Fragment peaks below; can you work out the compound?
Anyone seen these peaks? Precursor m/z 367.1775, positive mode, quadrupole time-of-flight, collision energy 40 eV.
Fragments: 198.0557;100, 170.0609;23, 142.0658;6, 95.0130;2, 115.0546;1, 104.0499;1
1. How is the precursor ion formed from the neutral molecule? [M+H]+
2. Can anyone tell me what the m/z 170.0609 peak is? C11H8NO+
3. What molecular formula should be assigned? C20H22N4O3
4. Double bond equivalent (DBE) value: 12
5. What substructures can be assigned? amide; urea; benzene ring; pyridine; piperidine
6. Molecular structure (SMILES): O=C(c1ccc(Oc2ccccc2)nc1)N1CCC(N2CCNC2=O)CC1
